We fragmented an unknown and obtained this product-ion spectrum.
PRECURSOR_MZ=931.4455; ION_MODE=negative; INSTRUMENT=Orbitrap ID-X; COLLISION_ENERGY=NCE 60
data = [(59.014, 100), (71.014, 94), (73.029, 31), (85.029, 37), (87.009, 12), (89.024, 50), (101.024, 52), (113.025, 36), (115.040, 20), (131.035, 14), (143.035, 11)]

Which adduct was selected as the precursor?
[M+Cl]-
Which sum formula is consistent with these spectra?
C46H72O17
Which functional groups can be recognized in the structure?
ester; alcohol; glycoside; steroid-type tetracycle
Write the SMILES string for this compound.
CC(=O)OC1CC2=CCC3C4CC5OC6(CCC(C)CO6)C(C)C5C4(C)CCC3C2(C)C(OC2OC(C)C(O)C(OC3OCC(O)C(O)C3O)C2OC2OC(C)C(O)C(O)C2O)C1
Name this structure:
ophiopojaponin C
